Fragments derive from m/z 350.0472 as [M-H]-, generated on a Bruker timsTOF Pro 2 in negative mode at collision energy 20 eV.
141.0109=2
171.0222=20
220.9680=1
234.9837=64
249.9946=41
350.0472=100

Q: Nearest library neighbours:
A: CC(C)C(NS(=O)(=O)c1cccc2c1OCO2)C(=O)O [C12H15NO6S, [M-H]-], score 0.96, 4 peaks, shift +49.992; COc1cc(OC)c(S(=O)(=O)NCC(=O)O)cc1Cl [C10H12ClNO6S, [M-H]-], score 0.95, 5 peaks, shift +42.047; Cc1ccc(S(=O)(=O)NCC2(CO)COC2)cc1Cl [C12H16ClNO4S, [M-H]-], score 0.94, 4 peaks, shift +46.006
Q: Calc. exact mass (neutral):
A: 351.0543
Q: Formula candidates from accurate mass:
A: C10H12F2N5O5P (+0.2 ppm), C13H18ClNO6S (+0.4 ppm), C17H10ClN5O2 (+6.2 ppm), C14H14Cl2F3N3 (+7.9 ppm), C12H19ClN3O3PS (-8.1 ppm); 120 CHNOPSFCl formulas within 10 ppm
Q: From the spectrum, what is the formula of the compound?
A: C13H18ClNO6S
Q: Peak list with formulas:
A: 249.9946 C8H9ClNO4S-; 234.9837 C8H8ClO4S-; 171.0222 C8H8ClO2-
Q: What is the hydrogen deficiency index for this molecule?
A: 5
Q: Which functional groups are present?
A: carboxylic acid, methoxy, sulfonamide, benzene ring, aryl chloride
Q: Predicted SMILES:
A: COc1cc(OC)c(S(=O)(=O)NC(C(=O)O)C(C)C)cc1Cl
